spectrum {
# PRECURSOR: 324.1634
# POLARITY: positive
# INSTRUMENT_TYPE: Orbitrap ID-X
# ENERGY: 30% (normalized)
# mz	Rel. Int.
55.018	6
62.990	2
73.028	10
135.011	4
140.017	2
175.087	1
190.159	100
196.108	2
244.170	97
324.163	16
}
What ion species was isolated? [M+H]+. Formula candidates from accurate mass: C7H21ClF3N9 (+0.2 ppm), C15H19F2N5O (+1.1 ppm), C17H25NO3S (+1.9 ppm), C12H20F3N5O2 (-2.4 ppm), C13H24F2N3O2P (-4.0 ppm); 12 CHNOPSFCl formulas within 5 ppm. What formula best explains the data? C17H25NO3S. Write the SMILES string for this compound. CS(=O)(=O)CCC(=O)N1CCC(CCc2ccccc2)CC1.
